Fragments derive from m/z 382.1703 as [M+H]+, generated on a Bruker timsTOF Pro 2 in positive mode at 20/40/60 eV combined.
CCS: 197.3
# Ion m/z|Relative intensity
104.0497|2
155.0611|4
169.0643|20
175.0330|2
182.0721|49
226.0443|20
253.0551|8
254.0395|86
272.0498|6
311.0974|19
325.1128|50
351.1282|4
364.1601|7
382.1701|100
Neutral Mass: 381.1623
Precursor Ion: C20H24N5OS+
Fragments: 325.1128 C17H17N4OS+, 311.0974 C16H15N4OS+, 254.0395 C13H8N3OS+, 253.0551 C13H9N4S+, 226.0443 C12H8N3S+
Formula: C20H23N5OS
Rdbe: 12
Groups: amide; tertiary amine; benzene ring; piperazine; pyrazole; thiazole
Smiles: CC1CN(C(=O)c2csc(-c3cnn(-c4ccccc4)c3)n2)C(C)CN1C
Name: 1,2,5-trimethyl-4-[2-(1-phenyl-1H-pyrazol-4-yl)-1,3-thiazole-4-carbonyl]piperazine
